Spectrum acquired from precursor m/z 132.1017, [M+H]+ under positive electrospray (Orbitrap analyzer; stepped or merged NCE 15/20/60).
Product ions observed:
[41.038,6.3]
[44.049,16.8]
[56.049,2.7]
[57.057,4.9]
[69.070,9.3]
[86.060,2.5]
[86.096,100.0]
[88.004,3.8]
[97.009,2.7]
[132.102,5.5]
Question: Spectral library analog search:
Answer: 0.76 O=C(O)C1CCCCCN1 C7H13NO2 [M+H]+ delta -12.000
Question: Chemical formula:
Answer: C6H13NO2
Question: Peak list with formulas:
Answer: 86.096 C5H12N+; 69.070 C5H9+; 44.049 C2H6N+
Question: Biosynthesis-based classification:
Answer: Amino acids and Peptides / Small peptides / Aminoacids
Question: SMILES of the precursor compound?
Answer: CCC(C)C(N)C(=O)O
